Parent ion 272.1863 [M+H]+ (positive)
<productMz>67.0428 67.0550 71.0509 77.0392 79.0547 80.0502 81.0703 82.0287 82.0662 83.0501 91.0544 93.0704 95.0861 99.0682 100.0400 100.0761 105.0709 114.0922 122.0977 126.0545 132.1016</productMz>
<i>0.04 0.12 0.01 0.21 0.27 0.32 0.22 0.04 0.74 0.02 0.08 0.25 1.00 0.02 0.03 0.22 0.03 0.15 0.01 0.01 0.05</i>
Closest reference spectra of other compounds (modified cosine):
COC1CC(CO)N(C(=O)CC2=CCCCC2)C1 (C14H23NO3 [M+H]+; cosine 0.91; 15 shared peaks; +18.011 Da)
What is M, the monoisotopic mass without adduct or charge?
271.1784
Which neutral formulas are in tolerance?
C14H25NO4 (+2.5 ppm), C15H21N5 (-2.5 ppm), C12H22FN5O (-6.7 ppm), C15H26FNS (+7.5 ppm), C7H22FN7O3 (+8.1 ppm); 6 CHNOPSFCl formulas within 10 ppm
Molecular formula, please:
C14H25NO4
Can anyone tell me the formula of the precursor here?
C14H26NO4+
MS2 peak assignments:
95.0861 C7H11+, 82.0662 C5H8N+, 80.0502 C5H6N+
Structural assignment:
COC1CC(CO)N(C(=O)CC2(O)CCCCC2)C1
MS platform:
Bruker timsTOF Pro 2
Collision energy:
60 eV
